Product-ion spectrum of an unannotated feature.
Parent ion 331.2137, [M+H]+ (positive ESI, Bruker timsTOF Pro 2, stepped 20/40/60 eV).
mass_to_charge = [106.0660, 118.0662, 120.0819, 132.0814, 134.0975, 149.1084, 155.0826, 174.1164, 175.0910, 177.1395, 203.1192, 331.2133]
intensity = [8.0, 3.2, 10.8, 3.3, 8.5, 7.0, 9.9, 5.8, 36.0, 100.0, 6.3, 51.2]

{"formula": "C18H26N4O2", "smiles": "CC1(CNC(=O)N2CCCN(c3ccccc3)CC2)CCC(=O)N1"}
